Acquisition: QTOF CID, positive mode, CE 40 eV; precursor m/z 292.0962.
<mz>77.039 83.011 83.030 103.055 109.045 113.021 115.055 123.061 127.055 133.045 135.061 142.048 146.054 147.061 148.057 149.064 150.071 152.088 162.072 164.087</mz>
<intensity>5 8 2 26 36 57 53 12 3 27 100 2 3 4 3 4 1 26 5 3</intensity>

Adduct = [M+H]+
Neutral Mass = 291.0882
Formula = C13H13F4NO2
Precursor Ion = C13H14F4NO2+
Diagnostic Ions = 109.045 = fluorobenzyl
Smiles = O=C(COCC(F)(F)F)NC1CC1c1cccc(F)c1
Name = N-[2-(3-fluorophenyl)cyclopropyl]-2-(2,2,2-trifluoroethoxy)acetamide
